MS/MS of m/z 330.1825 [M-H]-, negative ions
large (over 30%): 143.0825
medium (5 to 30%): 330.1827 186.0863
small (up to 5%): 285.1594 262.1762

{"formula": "C18H25N3O3", "precursor_ion": "C18H24N3O3-", "groups": "amide; urea; benzene ring", "smiles": "NC(=O)C1CCC(CNC(=O)NC2CCCC2c2ccccc2)O1", "instrument": "Bruker timsTOF Pro 2", "collision_energy": "20 eV", "ccs": "179.4"}
